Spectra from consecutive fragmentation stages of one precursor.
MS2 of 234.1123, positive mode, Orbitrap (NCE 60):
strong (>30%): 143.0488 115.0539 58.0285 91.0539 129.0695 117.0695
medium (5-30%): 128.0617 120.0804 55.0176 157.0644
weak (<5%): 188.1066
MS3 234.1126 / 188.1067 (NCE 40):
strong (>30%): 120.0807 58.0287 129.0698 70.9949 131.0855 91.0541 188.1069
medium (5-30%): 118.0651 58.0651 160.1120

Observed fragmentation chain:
C13H16NO3+, minus CH2O2 gives C12H14NO+
1. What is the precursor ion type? [M+H]+
2. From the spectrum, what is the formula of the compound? C13H15NO3
3. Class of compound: Organoheterocyclic compounds / Piperidines
4. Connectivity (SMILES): CN1C(=O)CCC(C(=O)O)C1c1ccccc1
